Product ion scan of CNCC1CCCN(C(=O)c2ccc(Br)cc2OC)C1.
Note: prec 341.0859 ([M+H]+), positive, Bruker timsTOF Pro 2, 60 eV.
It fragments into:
|mass|intensity|ion|
|:-:|:-:|:-:|
|76.0313|5|C6H4+|
|78.0466|6|C6H6+|
|134.0376|4|C8H6O2+|
|154.9499|71|C6H4Br+|
|156.9657|4|C6H6Br+|
|169.9368|84|C6H3BrO+|
|182.9446|8|C7H4BrO+|
|182.9560|6||
|197.9316|17|C7H3BrO2+|
|212.9550|100|C8H6BrO2+|
